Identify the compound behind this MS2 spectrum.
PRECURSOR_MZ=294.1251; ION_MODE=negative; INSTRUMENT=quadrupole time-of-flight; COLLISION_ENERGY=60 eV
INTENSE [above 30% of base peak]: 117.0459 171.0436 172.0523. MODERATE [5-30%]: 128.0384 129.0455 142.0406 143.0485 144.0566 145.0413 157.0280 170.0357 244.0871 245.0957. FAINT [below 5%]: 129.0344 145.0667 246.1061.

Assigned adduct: [M-H]-. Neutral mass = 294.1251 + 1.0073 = 295.1324 Da.
Exam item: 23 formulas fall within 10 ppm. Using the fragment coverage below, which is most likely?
C17H17N3O2 +1.0 ppm, 97%
C10H17N9S -1.3 ppm, 90%
C14H18FN3O3 -2.9 ppm, 93%
C10H14FN9O +6.2 ppm, 90%
Top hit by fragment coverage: C17H17N3O2 [+1.0 ppm, RDBE 11]
Working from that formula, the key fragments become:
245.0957 C16H11N3-, loss of CH5O2
172.0523 C9H6N3O-, loss of C8H10O
144.0566 C8H6N3-, loss of C9H10O2
142.0406 C8H4N3-, loss of C9H12O2
129.0455 C8H5N2-, loss of C9H11NO2
128.0384 C8H4N2-, loss of C9H12NO2
117.0459 C7H5N2-, loss of C10H11NO2
Substructures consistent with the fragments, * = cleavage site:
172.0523 *C(=O)Nc1ccc(C)c2cn[nH]c12
144.0566 *Nc1ccc(C)c2cn[nH]c12
129.0455 *c1ccc(C)c2cn[nH]c12
117.0459 *c1ccc(*)c2[nH]ncc12
Answer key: 3-(methoxymethyl)-N-(4-methyl-1H-indazol-7-yl)benzamide (C17H17N3O2); SMILES Cc1ccc(NC(=O)c2cccc(COC)c2)c2[nH]ncc12
